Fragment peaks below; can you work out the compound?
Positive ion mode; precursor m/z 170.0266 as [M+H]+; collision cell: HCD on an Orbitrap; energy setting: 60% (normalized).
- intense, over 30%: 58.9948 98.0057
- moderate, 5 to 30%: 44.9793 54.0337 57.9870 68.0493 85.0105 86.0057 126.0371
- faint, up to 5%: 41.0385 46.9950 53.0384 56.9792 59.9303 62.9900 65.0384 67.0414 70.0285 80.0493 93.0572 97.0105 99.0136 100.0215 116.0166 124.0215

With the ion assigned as [M+H]+, the free molecule has mass 170.0266 - 1.0073 = 169.0193.
With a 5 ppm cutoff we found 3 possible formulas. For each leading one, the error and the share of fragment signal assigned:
C7H7NO2S -2.5 ppm, 99%
C4H5F2NO4 +3.9 ppm, 12%
C5HF2N5 -4.0 ppm, 0%
Assigning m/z 98.0057 as C4H4NS+ works for C7H7NO2S; the same peak has no subformula in C4H5F2NO4.
Fragments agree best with C7H7NO2S, which has 5 rings plus double bonds and a -2.5 ppm error.
Can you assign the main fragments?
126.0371 C6H8NS+, loss of carbon dioxide (CO2)
116.0166 C4H6NOS+, loss of C3H2O
99.0136 C4H5NS+, loss of C3H3O2
98.0057 C4H4NS+, loss of C3H4O2
86.0057 C3H4NS+, loss of C4H4O2
41.0385 C3H5+, loss of C4H3NO2S
Substructures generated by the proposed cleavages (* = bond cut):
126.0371 *c1cnc(C2CC2)s1
86.0057 *c1cnc(*)s1
Conclusion: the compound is O=C(O)c1cnc(C2CC2)s1, formula C7H7NO2S.
